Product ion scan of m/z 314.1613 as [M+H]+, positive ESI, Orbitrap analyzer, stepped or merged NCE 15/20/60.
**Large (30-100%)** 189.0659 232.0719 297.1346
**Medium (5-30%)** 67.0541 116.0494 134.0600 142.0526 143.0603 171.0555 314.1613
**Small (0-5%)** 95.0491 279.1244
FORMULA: C16H19N5O2
SMILES: NC(=O)c1cc(C(=O)NCC(N)C2CC2)nn1-c1ccccc1
